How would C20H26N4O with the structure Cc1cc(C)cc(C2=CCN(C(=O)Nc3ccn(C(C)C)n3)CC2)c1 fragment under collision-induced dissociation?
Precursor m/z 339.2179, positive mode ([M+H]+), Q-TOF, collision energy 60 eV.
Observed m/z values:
#m/z (Th) | Height | annotation
82.0402 | 10 | C3H4N3+
91.0547 | 4 | C7H7+
105.0704 | 4 | C8H9+
110.0353 | 100 | C4H4N3O+
115.0545 | 7 | C9H7+
119.0860 | 7 | 
127.0550 | 5 | C10H7+
128.0625 | 23 | C10H8+
130.0777 | 4 | C10H10+
141.0705 | 56 | C11H9+
143.0857 | 12 | C11H11+
152.0825 | 4 | C7H10N3O+
153.0711 | 3 | C12H9+
155.0865 | 15 | C12H11+
156.0938 | 42 | C12H12+
Collision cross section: 197.8
